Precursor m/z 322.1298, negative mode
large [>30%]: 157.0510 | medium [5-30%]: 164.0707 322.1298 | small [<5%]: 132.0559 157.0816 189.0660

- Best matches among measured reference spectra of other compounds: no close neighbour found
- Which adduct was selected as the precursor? [M-H]-
- What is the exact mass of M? 323.1382
- Molecular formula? C17H17N5O2
- Annotated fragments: 189.0660 C10H9N2O2-; 157.0510 C8H5N4-
- Which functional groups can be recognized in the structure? phenol; guanidine; benzene ring; imidazole
- SMILES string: CCOc1cc(C2N=C(N)Nc3nc4ccccc4n32)ccc1O
- Instrument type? Orbitrap ID-X
- Collision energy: 20% (normalized)
